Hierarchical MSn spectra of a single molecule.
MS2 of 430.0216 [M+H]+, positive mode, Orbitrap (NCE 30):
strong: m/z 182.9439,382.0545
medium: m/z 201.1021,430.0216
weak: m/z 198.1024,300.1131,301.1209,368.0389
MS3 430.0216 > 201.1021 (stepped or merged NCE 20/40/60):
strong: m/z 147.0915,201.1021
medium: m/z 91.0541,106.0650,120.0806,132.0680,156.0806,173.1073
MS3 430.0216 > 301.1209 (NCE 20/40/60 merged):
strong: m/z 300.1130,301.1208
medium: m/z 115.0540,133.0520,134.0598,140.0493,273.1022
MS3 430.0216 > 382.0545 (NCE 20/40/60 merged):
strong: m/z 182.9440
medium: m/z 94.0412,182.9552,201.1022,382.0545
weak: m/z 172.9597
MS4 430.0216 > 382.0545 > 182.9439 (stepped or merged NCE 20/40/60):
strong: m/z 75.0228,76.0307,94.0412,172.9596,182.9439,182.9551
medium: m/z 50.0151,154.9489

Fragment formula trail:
C19H17BrN3O2S+ -(BrH2OS)-> C19H15N3O+
C19H17BrN3O2S+ -(OS)-> C19H17BrN3O+ -(C12H13N3)-> C7H4BrO+
Molecular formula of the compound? C19H16BrN3O2S
Assigned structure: Cc1ccc(-n2nc3c(c2NC(=O)c2ccccc2Br)C[S+]([O-])C3)cc1
